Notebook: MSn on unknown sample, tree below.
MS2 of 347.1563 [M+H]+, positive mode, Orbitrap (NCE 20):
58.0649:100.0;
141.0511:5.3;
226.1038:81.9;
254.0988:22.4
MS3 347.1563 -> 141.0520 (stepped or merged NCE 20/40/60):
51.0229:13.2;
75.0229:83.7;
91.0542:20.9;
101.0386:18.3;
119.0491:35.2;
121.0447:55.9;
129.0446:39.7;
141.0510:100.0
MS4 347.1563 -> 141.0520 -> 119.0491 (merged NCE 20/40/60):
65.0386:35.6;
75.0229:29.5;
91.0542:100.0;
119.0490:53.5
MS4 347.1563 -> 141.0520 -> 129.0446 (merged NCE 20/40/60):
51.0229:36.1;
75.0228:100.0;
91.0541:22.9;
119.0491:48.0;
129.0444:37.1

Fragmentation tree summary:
C19H21F2N2O2+ -(C11H14N2O2)-> C8H7F2+
Q: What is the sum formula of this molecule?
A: C19H20F2N2O2
Q: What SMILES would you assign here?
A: CC(C(=O)NC(C)(C)C(=O)Nc1ccccc1)c1c(F)cccc1F
